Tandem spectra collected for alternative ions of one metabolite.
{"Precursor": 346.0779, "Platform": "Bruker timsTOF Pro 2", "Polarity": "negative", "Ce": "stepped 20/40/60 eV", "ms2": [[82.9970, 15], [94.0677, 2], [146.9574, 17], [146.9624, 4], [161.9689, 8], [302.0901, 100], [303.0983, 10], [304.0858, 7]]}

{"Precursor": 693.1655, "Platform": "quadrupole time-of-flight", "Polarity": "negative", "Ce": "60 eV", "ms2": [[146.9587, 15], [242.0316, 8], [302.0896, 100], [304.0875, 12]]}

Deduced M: 347.0852 from 346.0779 as [M-H]-; 347.0864 from 693.1655 as [2M-H]-.
{"formula": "C14H21NO5S2", "fragments": "from the [M-H]- precursor, 302.0901 C13H20NO3S2-; 161.9689 C4H4NO2S2-; 146.9574 C4H3O2S2-; 82.9970 C4H3S-", "smiles": "CC(C)OC1CCN(S(=O)(=O)c2csc(C(=O)O)c2)C(C)C1"}
